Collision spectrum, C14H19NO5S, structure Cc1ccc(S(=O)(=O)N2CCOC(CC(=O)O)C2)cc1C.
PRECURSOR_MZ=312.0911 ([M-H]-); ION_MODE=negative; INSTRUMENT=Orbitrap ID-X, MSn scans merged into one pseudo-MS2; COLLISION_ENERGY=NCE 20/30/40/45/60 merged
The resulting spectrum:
```
(312.0906, 13)
(228.0697, 78)
(226.0536, 20)
(184.0433, 100)
(169.0324, 58)
(121.0657, 10)
(120.0816, 40)
(118.0661, 3)
(105.0708, 24)
(83.0136, 3)
(79.9810, 19)
(78.9731, 22)
(77.9653, 3)
(64.9700, 3)
(63.9622, 58)
(61.9704, 14)
```
